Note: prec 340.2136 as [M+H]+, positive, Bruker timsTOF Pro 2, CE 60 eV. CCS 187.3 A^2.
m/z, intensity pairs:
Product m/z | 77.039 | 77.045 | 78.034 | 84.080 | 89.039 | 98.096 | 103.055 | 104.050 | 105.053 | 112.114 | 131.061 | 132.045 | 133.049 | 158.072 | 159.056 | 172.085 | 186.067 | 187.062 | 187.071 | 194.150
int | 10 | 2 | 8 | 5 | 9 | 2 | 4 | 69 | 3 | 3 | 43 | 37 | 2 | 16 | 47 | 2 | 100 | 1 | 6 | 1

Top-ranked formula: C19H25N5O. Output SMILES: Cc1cc(C(=O)N2CCC(N3CCCC3)CC2)ccc1-n1cncn1. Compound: 1-[3-methyl-4-(1H-1,2,4-triazol-1-yl)benzoyl]-4-(pyrrolidin-1-yl)piperidine.
